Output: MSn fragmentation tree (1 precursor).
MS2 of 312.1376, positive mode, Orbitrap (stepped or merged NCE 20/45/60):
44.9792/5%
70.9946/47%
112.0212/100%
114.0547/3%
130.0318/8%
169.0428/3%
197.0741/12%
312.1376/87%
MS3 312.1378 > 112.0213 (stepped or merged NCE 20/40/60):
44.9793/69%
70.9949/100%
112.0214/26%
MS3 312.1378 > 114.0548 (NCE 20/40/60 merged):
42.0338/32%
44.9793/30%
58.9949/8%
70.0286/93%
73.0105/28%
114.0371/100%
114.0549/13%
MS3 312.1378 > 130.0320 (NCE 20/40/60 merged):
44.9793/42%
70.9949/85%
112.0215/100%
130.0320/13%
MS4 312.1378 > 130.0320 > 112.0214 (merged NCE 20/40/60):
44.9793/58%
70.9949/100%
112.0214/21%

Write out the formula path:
C14H22N3O3S+ -(C9H16N2O3)-> C5H6NS+
C14H22N3O3S+ -(C9H14N2OS)-> C5H8NO2+
Q: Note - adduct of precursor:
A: [M+H]+
Q: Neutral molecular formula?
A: C14H21N3O3S
Q: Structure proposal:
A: Cc1nc(CN2CCOC(C(=O)N3CCOCC3)C2)cs1
Q: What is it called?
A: 4-[(2-methyl-1,3-thiazol-4-yl)methyl]-2-(morpholine-4-carbonyl)morpholine
